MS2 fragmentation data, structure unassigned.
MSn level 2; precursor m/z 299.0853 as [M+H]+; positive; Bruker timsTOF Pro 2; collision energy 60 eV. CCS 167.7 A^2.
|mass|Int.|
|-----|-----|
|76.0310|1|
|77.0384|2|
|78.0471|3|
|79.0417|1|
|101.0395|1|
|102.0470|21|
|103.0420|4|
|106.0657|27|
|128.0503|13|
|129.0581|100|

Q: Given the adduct [M+H]+, what is the neutral mass? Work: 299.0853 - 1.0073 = 298.0780 Da.
Considering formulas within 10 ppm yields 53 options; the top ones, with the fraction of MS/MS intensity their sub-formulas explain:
C14H8F2N6 +0.6 ppm, 100%
C9H14N8S2 -0.9 ppm, 100%
C16H14N2O2S +1.4 ppm, 100%
Fragment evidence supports C16H14N2O2S and C14H8F2N6 equally; accepted formula C16H14N2O2S at +1.4 ppm with RDBE 11.
Fragment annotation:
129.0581 C9H7N+, loss of C7H8NO2S
128.0503 C9H6N+, loss of C7H9NO2S
106.0657 C7H8N+, loss of C9H7NO2S
These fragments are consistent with N-(4-methylphenyl)isoquinoline-5-sulfonamide, C16H14N2O2S (c1ccc2cnccc2c1S(=O)(=O)Nc1ccc(C)cc1).
